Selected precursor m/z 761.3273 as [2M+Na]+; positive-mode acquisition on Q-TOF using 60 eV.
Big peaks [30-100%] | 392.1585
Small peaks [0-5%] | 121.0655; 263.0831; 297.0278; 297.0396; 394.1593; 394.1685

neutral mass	369.1689
formula	C20H23N3O4
fragments	392.1585 C20H23N3NaO4+
rdbe	11
smiles	Cc1cccc(Oc2ncccc2NC(=O)C(=O)N2CCCC(O)C2)c1C
